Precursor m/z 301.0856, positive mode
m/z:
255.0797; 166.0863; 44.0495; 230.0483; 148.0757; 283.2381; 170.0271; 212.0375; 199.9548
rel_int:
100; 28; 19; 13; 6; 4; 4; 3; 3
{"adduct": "[M+H]+", "candidate_formulas": "C12H16N2O5S (+1.1 ppm), C10H18FO7P (+3.0 ppm), C13H12N6OS (-3.4 ppm), C13H9FN6O2 (+4.1 ppm); 31 CHNOPSFCl formulas within 5 ppm", "formula": "C12H16N2O5S", "precursor_ion": "C12H17N2O5S+", "smiles": "CC(=O)Nc1ccc(C)c(S(=O)(=O)N(C)CC(=O)O)c1", "instrument": "Orbitrap ID-X", "collision_energy": "NCE 20%"}
